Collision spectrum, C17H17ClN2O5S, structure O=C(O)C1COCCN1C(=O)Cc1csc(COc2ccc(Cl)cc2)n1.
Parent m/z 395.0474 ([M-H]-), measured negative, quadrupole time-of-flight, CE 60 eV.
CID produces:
# Peak m/z	rel. int. %	assignment
76.0189	3
126.9960	100	C6H4ClO-
130.0513	43	C5H8NO3-
136.9952	4
164.9996	3
194.9665	3
Collision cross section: 187.2
